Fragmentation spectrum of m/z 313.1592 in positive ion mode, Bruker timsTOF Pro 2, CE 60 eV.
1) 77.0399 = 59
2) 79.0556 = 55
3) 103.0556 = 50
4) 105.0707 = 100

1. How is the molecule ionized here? [M+H]+
2. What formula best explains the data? C15H24N2O3S
3. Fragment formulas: 105.0707 C8H9+, 103.0556 C8H7+, 77.0399 C6H5+
4. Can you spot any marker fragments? 77.0399 = phenyl
5. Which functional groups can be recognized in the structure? amide; sulfonamide; benzene ring
6. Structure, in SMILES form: CCN(CC(=O)NC(C)C)S(=O)(=O)c1ccc(C)cc1C
